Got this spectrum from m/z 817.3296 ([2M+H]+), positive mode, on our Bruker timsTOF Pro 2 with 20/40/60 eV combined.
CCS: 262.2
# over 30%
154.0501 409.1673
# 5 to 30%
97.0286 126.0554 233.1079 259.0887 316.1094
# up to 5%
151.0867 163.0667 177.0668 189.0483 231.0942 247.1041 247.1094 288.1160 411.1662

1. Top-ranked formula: C22H21FN4O3
2. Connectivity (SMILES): O=C(CNC(=O)C1CCOC1c1cnn(-c2ccccc2F)c1)Nc1ccccc1
